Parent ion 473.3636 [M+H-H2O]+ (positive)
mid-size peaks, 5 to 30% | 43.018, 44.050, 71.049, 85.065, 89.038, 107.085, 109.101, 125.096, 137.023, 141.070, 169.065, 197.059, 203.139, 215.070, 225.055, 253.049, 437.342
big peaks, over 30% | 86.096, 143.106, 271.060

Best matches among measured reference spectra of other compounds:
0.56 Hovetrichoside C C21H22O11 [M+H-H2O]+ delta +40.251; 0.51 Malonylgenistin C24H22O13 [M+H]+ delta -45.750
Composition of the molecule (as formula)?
C30H50O5
Assign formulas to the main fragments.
143.106 C8H15O2+; 71.049 C4H7O+; 43.018 C2H3O+
What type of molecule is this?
Terpene glycosides
Structure, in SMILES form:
CC(C)(O)C1CCC(C)(C2C(O)CC3(C)C4CC(O)C5C(C)(C)C(O)CCC56CC46CCC23C)O1
What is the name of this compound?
Cycloastragenol
Which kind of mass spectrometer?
Orbitrap ID-X, MSn scans merged into one pseudo-MS2
CE:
merged NCE 15/20/40/60
